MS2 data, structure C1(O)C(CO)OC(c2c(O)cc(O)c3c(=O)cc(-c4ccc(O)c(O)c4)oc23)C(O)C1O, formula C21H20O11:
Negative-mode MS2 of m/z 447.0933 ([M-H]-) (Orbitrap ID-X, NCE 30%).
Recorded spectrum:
abundant: m/z 327.0492 [C17H11O7-], 357.0595 [C18H13O8-]
less abundant: m/z 285.0392 [C15H9O6-], 447.0916 [C21H19O11-], 429.0809 [C21H17O10-]
low abundance: m/z 297.0388 [C16H9O6-], 369.0597 [C19H13O8-], 339.0492 [C18H11O7-]
